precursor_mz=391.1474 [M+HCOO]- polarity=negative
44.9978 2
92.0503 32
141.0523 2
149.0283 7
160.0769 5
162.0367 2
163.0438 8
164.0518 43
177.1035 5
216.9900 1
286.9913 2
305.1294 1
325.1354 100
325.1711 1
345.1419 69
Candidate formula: C19H20F2N2O2
Major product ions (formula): 345.1419 C19H19F2N2O2-, 325.1354 C19H18FN2O2-, 164.0518 C9H7FNO-
What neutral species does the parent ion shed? CH2O2 (formic acid from the adduct) to 345.1419
Detected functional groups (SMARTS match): amide; benzene ring; aryl fluoride
Molecular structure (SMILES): CC(C(=O)NC(C)(C)C(=O)Nc1ccccc1)c1c(F)cccc1F
Name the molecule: 2-(2,6-difluorophenyl)-N-[1-methyl-1-(phenylcarbamoyl)ethyl]propanamide
Instrument: Orbitrap ID-X
Energy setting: merged NCE 15/20/60
